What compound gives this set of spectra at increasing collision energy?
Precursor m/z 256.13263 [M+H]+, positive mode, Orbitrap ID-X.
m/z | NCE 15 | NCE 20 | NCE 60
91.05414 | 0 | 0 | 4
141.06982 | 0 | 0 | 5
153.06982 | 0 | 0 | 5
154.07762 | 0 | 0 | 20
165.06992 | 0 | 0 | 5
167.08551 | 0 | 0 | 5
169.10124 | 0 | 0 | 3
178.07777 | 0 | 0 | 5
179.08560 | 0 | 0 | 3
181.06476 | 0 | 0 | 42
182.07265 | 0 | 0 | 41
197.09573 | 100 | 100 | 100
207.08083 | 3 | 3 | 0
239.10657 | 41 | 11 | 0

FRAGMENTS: 239.10657 C16H15O2+, 197.09573 C14H13O+, 154.07762 C12H10+
FORMULA: C16H17NO2
SMILES: COC(=O)CC(N)c1ccc(-c2ccccc2)cc1
